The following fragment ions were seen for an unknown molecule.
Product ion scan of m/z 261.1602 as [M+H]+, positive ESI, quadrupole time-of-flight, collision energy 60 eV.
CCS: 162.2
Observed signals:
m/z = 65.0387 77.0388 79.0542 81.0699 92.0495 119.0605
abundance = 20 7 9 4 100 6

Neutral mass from [M+H]+: 261.1602 - 1.0073 = 260.1529 Da.
Q: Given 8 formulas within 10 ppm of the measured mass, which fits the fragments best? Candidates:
C8H20N8S -0.9 ppm, 96%
C15H20N2O2 +1.7 ppm, 100%
C8H17FN8O +7.6 ppm, 96%
Formula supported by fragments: C15H20N2O2, +1.7 ppm, RDBE 7.
Key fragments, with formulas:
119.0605 C7H7N2+, loss of C8H14O2
92.0495 C6H6N+, loss of C9H15NO2
79.0542 C6H7+, loss of C9H14N2O2
77.0388 C6H5+, loss of C9H16N2O2
65.0387 C5H5+, loss of C10H16N2O2
The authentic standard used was 9-(6-methylpyridine-2-carbonyl)-6-oxa-9-azaspiro[4.5]decane, C15H20N2O2, SMILES Cc1cccc(C(=O)N2CCOC3(CCCC3)C2)n1.
